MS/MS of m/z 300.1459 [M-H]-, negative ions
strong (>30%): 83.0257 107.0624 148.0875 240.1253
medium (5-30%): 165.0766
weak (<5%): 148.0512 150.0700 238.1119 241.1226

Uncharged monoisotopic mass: 301.1539
Formula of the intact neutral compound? C15H19N5O2
What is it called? 5-cyclopropyl-N-[1-(5-methyl-1,2,4-oxadiazol-3-yl)cyclopentyl]-1H-pyrazole-3-carboxamide
Suggested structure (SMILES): Cc1nc(C2(NC(=O)c3cc(C4CC4)[nH]n3)CCCC2)no1
Instrument: Bruker timsTOF Pro 2
Which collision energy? 40 eV
CCS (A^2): 175.9
